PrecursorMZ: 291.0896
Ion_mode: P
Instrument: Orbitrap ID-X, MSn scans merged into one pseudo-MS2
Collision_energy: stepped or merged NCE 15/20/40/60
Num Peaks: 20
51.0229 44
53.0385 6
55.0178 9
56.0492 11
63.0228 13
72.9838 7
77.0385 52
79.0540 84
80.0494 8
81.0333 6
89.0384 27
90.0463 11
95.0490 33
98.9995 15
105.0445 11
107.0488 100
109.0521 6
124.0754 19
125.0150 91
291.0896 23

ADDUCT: [M+H-H2O]+
NEUTRAL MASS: 308.0928
PRECURSOR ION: C15H16ClN2O2+
FRAGMENTS: 125.0150 C7H6Cl+, 107.0488 C7H7O+, 79.0540 C6H7+, 77.0385 C6H5+, 51.0229 C4H3+
DIAGNOSTIC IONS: 125.0150 = chlorobenzyl, 77.0385 = phenyl
FORMULA: C15H17ClN2O3
RDBE: 8
GROUPS: alcohol; urea; benzene ring; furan; aryl chloride
SMILES: c1(C(O)CCNC(=O)NCc2ccc(Cl)cc2)ccco1
